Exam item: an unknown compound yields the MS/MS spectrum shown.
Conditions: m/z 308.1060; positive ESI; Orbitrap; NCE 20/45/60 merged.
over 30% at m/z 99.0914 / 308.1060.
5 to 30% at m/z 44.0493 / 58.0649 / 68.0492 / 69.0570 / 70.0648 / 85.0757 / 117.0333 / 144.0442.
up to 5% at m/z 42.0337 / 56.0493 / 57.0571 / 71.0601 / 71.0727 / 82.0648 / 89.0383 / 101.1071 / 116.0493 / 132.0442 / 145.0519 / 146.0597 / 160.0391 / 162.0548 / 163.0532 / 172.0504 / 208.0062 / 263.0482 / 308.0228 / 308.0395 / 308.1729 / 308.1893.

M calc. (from [M+H]+): 308.1060 - 1.0073 = 307.0987 Da
26 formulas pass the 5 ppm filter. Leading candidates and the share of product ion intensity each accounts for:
C14H17N3O3S -1.1 ppm, 100%
C12H11F2N7O -1.9 ppm, 92%
C8H18N7O2PS +2.3 ppm, 95%
The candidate C14H17N3O3S wins on explained fragment intensity; error -1.1 ppm, RDBE 8.
The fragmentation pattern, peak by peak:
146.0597 C9H8NO+, loss of C5H10N2O2S
144.0442 C9H6NO+, loss of C5H12N2O2S
99.0914 C5H11N2+, loss of C9H7NO3S
85.0757 C4H9N2+, loss of C10H9NO3S
70.0648 C4H8N+, loss of C10H10N2O3S
69.0570 C4H7N+, loss of C10H11N2O3S
68.0492 C4H6N+, loss of C10H12N2O3S
58.0649 C3H8N+, loss of C11H10N2O3S
44.0493 C2H6N+, loss of C12H12N2O3S
Structural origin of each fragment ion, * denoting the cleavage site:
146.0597 *c1cccc2c(=O)[nH]ccc12
144.0442 *c1cccc2c(=O)[nH]ccc12
99.0914 *N1CCCNCC1
What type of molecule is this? Isoquinolines and derivatives / Isoquinolones and derivatives
Output: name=Hydroxyfasudil; formula=C14H17N3O3S; smiles=O=c1[nH]ccc2c(S(=O)(=O)N3CCCNCC3)cccc12
